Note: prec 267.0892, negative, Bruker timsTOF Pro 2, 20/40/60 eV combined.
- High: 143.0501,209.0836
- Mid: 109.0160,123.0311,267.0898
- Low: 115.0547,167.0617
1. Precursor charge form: [M-H]-
2. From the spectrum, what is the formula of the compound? C14H12N4O2
3. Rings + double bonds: 11
4. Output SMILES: O=C(COc1cccc2ccccc12)Nc1nnc[nH]1
